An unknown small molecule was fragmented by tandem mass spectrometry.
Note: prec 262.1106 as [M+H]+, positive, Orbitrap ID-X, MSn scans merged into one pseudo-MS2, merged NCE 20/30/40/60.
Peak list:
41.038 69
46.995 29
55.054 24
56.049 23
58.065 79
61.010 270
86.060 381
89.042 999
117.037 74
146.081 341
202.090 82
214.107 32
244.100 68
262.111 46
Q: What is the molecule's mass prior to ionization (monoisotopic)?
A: 261.1035
Q: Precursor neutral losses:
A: C2H4O2 (acetic acid) to 202.090
Q: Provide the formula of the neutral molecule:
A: C11H19NO4S
Q: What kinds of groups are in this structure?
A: carboxylic acid; amide; thioether; morpholine
Q: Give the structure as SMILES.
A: CSCC(C)C(=O)N1CCOCC1CC(=O)O
